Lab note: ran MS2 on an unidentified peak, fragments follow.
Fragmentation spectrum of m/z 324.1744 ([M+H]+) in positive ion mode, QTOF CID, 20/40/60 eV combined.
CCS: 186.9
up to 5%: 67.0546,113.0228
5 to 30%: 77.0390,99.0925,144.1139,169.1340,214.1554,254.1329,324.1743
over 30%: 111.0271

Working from [M+H]+: M = 324.1744 - 1.0073 = 323.1671 Da.
Exam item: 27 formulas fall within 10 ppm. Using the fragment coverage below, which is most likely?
C16H25N3O2S +1.2 ppm, 100%
C13H23F2N3O4 +4.5 ppm, 95%
C9H22FN9OS +5.9 ppm, 100%
C12H21N9S +9.5 ppm, 97%
Candidate C16H25N3O2S preferred (+1.2 ppm, RDBE 6); candidates such as C9H22FN9OS achieve the same coverage only with more heteroatom kinds.
Taking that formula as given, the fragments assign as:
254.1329 C12H20N3OS+, loss of C4H6O
214.1554 C10H20N3O2+, loss of C6H6S
169.1340 C9H17N2O+, loss of C7H9NOS
144.1139 C6H14N3O+, loss of C10H12OS
111.0271 C6H7S+, loss of C10H19N3O2
99.0925 C5H11N2+, loss of C11H15NO2S
67.0546 C5H7+, loss of C11H19N3O2S
Structural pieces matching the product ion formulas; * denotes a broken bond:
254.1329 *N1CCN(CC(=O)NC(C)c2cccs2)CC1
214.1554 *NC(=O)CN1CCN(C(=O)C(C)C)CC1
169.1340 *CN1CCN(C(=O)C(C)C)CC1
144.1139 *NC(=O)CN1CCN(*)CC1
In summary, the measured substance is CC(C)C(=O)N1CCN(CC(=O)NC(C)c2cccs2)CC1, of composition C16H25N3O2S.
